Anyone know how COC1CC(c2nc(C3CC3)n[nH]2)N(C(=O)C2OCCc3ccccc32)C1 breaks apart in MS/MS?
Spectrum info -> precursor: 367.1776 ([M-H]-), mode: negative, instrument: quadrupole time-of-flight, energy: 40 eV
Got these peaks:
strong (>30%): 175.099 [C9H11N4-] 207.125 [C10H15N4O-]
medium (5-30%): 148.088 [C8H10N3-] 158.072 [C9H8N3-] 173.082 [C9H9N4-]
weak (<5%): 108.056 [C5H6N3-] 208.123
